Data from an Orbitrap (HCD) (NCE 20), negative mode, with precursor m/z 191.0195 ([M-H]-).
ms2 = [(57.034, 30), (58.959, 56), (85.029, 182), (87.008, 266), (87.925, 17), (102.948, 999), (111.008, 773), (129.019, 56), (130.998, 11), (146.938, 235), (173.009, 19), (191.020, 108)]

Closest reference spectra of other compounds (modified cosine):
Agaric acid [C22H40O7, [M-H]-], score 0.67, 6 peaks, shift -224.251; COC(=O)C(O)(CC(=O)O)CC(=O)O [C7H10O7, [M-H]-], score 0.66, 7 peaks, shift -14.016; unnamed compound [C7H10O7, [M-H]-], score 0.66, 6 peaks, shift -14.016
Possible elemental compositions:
C7H7ClF2N2 (+1.0 ppm), C6H8O7 (-1.2 ppm), C5H3F3N4O (+4.6 ppm)
What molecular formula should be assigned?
C6H8O7
